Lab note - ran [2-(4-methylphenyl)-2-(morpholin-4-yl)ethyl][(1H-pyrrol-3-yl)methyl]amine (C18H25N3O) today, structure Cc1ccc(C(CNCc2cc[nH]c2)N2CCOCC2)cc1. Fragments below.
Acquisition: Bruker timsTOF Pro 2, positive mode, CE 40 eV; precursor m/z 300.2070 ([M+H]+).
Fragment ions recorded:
204.1392 13 C13H18NO+
184.1128 97 C13H14N+
169.0893 17 C12H11N+
167.0861 9
134.0974 100 C9H12N+
117.0706 16 C9H9+
105.0709 17 C8H9+
80.0500 80 C5H6N+
